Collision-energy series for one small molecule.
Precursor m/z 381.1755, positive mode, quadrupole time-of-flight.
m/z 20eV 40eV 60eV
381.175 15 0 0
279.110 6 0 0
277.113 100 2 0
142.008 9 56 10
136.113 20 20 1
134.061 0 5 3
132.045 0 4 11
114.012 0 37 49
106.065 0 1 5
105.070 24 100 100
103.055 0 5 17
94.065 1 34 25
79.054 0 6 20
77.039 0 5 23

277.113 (C13H17N4OS+) rules the low-energy spectrum, and 105.070 (C8H9+) rules the high-energy one.
- Adduct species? [M+H]+
- Peak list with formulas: 277.113 C13H17N4OS+; 142.008 C4H4N3OS+; 136.113 C9H14N+; 132.045 C8H6NO+; 114.012 C3H4N3S+; 105.070 C8H9+; 103.055 C8H7+; 94.065 C6H8N+
- Neutral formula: C21H24N4OS
- Translate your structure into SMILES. CC(C)N(C(=O)CSc1nncn1C(C)c1ccccc1)c1ccccc1
